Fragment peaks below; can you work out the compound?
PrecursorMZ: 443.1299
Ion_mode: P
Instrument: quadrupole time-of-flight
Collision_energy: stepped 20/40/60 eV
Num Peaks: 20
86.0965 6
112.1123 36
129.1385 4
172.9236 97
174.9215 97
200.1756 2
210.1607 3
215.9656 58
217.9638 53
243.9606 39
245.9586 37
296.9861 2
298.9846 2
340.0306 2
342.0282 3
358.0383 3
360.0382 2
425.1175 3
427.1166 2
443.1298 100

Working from [M+H]+: M = 443.1299 - 1.0073 = 442.1226 Da.
Elemental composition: C18H27BrN4O4, +2.4 ppm, RDBE 7.
Formulas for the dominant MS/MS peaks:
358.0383 C13H17BrN3O4+, loss of piperidine (C5H11N)
243.9606 C8H7BrNO3+, loss of C10H21N3O
215.9656 C7H7BrNO2+, loss of C11H21N3O2
172.9236 C5H2BrO2+, loss of C13H26N4O2
129.1385 C7H17N2+, loss of C11H11BrN2O4
112.1123 C7H14N+, loss of C11H14BrN3O4
86.0965 C5H12N+, loss of C13H16BrN3O4
Substructures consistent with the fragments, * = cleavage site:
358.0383 *CCNC(=O)C(C)NC(=O)CN(C)C(=O)c1ccc(Br)o1
243.9606 *C(=O)CN(C)C(=O)c1ccc(Br)o1
215.9656 *CN(C)C(=O)c1ccc(Br)o1
172.9236 *C(=O)c1ccc(Br)o1
Formula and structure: C18H27BrN4O4; CC(NC(=O)CN(C)C(=O)c1ccc(Br)o1)C(=O)NCCN1CCCCC1
